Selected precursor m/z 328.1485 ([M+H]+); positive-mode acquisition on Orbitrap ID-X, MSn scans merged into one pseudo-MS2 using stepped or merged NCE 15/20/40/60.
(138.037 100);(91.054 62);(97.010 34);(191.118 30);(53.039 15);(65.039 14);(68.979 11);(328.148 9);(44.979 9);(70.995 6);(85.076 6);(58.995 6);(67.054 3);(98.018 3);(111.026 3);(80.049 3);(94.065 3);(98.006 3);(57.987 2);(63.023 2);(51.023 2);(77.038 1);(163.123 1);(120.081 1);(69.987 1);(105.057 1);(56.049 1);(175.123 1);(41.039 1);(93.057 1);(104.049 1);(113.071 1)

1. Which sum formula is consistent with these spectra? C18H21N3OS
2. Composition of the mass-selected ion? C18H22N3OS+
3. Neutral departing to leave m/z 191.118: C7H7NS
4. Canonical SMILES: O=C1CN(Cc2nc3c(s2)CCC3)CCN1Cc1ccccc1
